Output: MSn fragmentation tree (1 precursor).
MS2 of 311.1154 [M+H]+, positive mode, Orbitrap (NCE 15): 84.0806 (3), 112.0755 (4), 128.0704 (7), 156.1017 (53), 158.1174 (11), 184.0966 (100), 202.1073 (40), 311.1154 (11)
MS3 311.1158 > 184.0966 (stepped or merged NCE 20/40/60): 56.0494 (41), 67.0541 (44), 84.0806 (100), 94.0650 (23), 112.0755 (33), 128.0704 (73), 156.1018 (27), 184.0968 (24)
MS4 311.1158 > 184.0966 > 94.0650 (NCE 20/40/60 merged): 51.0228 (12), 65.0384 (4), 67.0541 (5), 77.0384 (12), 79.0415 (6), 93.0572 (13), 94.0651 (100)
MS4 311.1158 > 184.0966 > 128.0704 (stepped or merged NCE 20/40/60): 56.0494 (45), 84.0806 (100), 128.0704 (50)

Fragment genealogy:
C15H20ClN2O3+ -(C6H6ClN)-> C9H14NO3+ -(C3H6O3)-> C6H8N+
C15H20ClN2O3+ -(C6H6ClN)-> C9H14NO3+ -(C3H4O)-> C6H10NO2+
FORMULA	C15H19ClN2O3
SMILES	CCOC(=O)C1CCN(C(=O)Nc2ccccc2Cl)CC1
